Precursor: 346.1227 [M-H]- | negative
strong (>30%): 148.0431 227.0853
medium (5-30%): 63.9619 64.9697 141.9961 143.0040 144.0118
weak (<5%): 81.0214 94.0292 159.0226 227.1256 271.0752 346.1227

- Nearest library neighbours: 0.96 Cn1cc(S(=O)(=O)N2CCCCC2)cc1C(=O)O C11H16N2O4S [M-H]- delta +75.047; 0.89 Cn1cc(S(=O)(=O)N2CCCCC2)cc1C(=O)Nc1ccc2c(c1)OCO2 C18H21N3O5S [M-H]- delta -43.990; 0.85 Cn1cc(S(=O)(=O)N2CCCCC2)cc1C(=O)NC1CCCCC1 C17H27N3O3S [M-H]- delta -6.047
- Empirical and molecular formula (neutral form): C17H21N3O3S
- Assign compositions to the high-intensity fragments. 227.0853 C10H15N2O2S-, 148.0431 C5H10NO2S-, 144.0118 C5H6NO2S-, 143.0040 C5H5NO2S-, 141.9961 C5H4NO2S-, 64.9697 HO2S-, 63.9619 O2S-
- Suggested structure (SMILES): Cn1cc(S(=O)(=O)N2CCCCC2)cc1C(=O)Nc1ccccc1
- What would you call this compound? 1-METHYL-N-PHENYL-4-(PIPERIDINE-1-SULFONYL)-1H-PYRROLE-2-CARBOXAMIDE
- Instrument: Orbitrap ID-X
- Collision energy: NCE 45%
